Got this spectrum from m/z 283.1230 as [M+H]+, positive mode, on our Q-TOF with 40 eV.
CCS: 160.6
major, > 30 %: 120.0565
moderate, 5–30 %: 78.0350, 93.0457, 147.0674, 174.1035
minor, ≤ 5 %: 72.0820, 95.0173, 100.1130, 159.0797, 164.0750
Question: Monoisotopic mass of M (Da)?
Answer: 282.1150
Question: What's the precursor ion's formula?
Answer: C12H19N4O2S+
Question: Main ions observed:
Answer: 174.1035 C10H12N3+; 164.0750 C6H14NO2S+; 147.0674 C7H7N4+; 120.0565 C6H6N3+; 72.0820 C4H10N+
Question: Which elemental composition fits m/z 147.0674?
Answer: C7H7N4+
Question: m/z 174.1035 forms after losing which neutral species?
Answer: C2H7NO2S
Question: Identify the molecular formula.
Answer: C12H18N4O2S
Question: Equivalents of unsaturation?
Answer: 6
Question: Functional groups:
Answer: sulfonamide; pyridine
Question: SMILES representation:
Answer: CCS(=O)(=O)NC(c1nnc2ccccn12)C(C)C
Question: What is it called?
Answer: N-(2-methyl-1-{[1,2,4]triazolo[4,3-a]pyridin-3-yl}propyl)ethane-1-sulfonamide
